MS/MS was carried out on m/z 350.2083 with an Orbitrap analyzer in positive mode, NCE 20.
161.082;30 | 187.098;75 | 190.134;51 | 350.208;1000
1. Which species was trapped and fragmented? [M+H]+
2. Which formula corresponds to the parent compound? C19H23N7
3. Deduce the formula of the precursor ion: C19H24N7+
4. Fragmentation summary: 190.134 C11H16N3+, 187.098 C10H11N4+
5. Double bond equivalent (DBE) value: 12
6. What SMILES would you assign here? Cc1nc(C2CC2)nc(N2CCN(c3ncnc4[nH]ccc34)CC2)c1C
